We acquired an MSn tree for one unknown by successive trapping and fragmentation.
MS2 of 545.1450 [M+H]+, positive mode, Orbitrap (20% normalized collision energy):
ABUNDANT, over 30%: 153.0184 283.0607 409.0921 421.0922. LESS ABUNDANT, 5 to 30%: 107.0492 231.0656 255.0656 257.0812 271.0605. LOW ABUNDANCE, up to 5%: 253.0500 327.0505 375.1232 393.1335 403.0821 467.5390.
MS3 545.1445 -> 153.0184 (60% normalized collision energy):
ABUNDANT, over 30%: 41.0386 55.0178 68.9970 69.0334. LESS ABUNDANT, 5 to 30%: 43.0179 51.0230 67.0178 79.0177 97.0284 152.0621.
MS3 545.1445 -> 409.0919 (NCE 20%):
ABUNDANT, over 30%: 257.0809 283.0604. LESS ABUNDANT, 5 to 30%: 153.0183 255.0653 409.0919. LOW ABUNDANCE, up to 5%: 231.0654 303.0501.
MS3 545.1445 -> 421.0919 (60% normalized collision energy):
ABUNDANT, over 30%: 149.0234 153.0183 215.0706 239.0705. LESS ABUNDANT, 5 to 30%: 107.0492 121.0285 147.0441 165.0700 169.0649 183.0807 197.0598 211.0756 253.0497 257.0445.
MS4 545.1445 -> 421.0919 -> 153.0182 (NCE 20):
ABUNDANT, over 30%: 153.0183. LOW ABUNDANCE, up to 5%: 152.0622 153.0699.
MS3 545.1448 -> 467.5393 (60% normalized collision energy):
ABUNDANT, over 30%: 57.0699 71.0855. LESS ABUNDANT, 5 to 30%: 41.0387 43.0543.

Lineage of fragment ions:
C30H25O10+ -(C23H20O6)-> C7H5O4+
C30H25O10+ -(C8H8O2)-> C22H17O8+
C30H25O10+ -(C7H8O2)-> C23H17O8+ -(C16H12O4)-> C7H5O4+
Formula	C30H24O10
Class	Phenylpropanoids and polyketides > Flavonoids > Biflavonoids and polyflavonoids
Smiles	Oc1cc(O)c2c(c1C1C(=O)c3c(O)cc(O)cc3OC1c1ccc(O)cc1)OC(c1ccc(O)cc1)C(O)C2
